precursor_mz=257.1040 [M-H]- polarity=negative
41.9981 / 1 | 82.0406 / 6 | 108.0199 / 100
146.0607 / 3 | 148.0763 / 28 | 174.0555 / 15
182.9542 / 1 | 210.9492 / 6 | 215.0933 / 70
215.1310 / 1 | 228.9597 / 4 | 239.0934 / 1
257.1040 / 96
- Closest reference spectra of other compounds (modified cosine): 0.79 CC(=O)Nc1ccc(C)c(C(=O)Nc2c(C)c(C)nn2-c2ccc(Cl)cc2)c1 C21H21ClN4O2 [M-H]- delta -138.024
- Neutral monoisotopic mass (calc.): 258.1117
- Which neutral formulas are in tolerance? C9H19FO7 (-0.8 ppm), C13H14N4O2 (-1.5 ppm), C8H15ClN8 (+1.8 ppm); 8 CHNOPSFCl formulas within 5 ppm
- Best-fit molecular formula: C13H14N4O2
- Rings/DBs: 9
- Tentative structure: CC(=O)NC(C(=O)Nc1ccn[nH]1)c1ccccc1
- Instrument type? Orbitrap ID-X
- CE: NCE 20
